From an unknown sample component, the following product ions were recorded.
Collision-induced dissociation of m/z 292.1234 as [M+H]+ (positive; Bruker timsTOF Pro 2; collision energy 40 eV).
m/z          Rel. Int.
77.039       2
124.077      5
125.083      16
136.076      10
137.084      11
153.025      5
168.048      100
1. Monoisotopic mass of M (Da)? 291.1154
2. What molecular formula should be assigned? C13H17N5OS
3. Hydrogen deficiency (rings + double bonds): 8
4. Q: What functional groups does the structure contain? methoxy; aniline nitrogen; thioether; pyridine
5. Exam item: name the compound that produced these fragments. 5-{[(4-methoxy-5-methylpyridin-2-yl)methyl]sulfanyl}-4-(prop-2-en-1-yl)-4H-1,2,4-triazol-3-amine
6. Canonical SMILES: C=CCn1c(N)nnc1SCc1cc(OC)c(C)cn1
